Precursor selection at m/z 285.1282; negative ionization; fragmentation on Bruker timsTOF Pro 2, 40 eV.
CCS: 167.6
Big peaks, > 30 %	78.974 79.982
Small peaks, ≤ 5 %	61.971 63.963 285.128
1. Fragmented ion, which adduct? [M-H]-
2. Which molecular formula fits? C13H22N2O3S
3. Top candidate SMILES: NS(=O)(=O)CC1CCCN(C(=O)C2CC2C2CC2)C1
4. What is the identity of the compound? {1-[(1R,2S)-[1,1'-bi(cyclopropane)]-2-carbonyl]piperidin-3-yl}methanesulfonamide
